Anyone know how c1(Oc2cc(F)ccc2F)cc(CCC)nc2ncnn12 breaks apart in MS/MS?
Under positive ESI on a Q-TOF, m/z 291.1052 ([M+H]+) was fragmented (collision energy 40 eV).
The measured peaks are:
> 30 %: 262.067 [C12H8F2N4O+], 291.106 [C14H13F2N4O+]
5–30 %: 207.048, 221.063 [C10H7F2N4+], 249.095 [C12H11F2N4+]
≤ 5 %: 95.061, 122.059, 140.031, 150.054 [C6H6N4O+], 162.091, 180.037, 275.074 [C13H9F2N4O+]
